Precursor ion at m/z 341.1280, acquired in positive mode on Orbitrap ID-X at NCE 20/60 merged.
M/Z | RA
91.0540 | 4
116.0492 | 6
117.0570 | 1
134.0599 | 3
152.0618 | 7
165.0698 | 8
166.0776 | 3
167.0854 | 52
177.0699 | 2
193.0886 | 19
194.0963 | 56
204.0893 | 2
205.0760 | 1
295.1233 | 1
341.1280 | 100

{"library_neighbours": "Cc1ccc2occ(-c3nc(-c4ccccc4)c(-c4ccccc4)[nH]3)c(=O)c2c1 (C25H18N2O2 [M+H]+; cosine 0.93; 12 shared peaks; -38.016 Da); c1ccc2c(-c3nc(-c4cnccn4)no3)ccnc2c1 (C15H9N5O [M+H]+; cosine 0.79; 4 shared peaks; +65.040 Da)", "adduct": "[M+H]+", "formula": "C22H16N2O2", "precursor_ion": "C22H17N2O2+", "smiles": "O=C(O)c1ccc(-c2nc(-c3ccccc3)c(-c3ccccc3)[nH]2)cc1", "name": "4-(4,5-Diphenyl-1H-imidazol-2-yl)benzoic Acid"}
